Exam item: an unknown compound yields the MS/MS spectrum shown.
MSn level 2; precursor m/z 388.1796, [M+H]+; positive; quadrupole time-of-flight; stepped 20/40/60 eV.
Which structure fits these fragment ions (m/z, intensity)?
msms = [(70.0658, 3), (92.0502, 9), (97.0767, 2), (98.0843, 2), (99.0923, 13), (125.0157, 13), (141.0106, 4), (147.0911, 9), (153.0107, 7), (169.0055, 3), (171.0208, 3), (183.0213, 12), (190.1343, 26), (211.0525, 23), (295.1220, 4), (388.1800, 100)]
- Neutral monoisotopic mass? 387.1714
- Annotation, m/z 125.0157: C7H6Cl+
- What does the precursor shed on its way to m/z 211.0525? C10H15N3
- Telltale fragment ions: 125.0157 = chlorobenzyl
- Give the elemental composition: C21H26ClN3O2
- What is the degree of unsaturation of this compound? 10
- What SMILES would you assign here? Clc1cc(CCN2CCN(Cc3cccnc3)CC2)cc2c1OCCCO2
